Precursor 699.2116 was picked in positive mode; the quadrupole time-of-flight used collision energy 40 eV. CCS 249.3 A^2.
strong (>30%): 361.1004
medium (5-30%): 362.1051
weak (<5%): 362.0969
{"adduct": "[2M+Na]+", "formula": "C14H13F3N6O", "precursor_ion": "C28H26F6N12NaO2+"}
